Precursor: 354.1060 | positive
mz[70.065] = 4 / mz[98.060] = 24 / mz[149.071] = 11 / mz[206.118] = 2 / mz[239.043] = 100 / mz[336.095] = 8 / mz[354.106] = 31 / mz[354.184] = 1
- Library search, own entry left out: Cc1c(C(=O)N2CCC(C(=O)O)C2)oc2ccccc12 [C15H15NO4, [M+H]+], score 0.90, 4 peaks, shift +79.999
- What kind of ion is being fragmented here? [M+H]+
- Neutral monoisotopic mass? 353.0987
- What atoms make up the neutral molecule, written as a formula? C16H14F3N3O3
- Note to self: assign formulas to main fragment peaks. 336.095 C16H13F3N3O2+, 239.043 C11H6F3N2O+, 98.060 C5H8NO+, 70.065 C4H8N+
- Any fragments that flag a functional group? 70.065 = pyrrolinium (proline/pyrrolidine immonium)
- Annotation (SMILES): c1cc(C(F)(F)F)nn1-c1cccc(C(=O)N2CCC(C(=O)O)C2)c1
- Instrument: Orbitrap ID-X
- CE: NCE 20
